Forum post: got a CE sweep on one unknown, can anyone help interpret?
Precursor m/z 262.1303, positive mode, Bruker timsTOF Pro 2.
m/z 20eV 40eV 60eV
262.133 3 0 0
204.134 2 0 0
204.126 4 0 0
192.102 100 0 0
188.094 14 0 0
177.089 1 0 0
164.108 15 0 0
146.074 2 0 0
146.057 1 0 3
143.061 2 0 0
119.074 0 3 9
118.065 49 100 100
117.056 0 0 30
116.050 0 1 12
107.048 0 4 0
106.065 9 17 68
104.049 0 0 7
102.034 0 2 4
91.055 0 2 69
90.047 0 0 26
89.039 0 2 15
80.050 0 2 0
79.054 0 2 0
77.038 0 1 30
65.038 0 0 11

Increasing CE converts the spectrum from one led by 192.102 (C11H14NO2+) to one led by 118.065 (C8H8N+).
Precursor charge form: [M+H]+
Assigned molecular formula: C12H15N5O2
Propose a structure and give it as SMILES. CCOCC(=O)Nc1ccc(Cc2nnn[nH]2)cc1
